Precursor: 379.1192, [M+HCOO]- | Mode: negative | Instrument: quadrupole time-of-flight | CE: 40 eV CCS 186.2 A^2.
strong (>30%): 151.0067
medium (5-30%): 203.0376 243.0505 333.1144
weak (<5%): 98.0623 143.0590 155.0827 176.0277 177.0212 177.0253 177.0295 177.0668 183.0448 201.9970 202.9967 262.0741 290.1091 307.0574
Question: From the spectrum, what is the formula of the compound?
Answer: C16H19ClN4O2
Question: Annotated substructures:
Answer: amide, tertiary amine, aniline nitrogen, nitrile, benzene ring, piperazine, aryl chloride
Question: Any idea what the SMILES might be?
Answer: NC(=O)C1(N2CCN(c3cccc(Cl)c3C#N)CC2)CCOC1
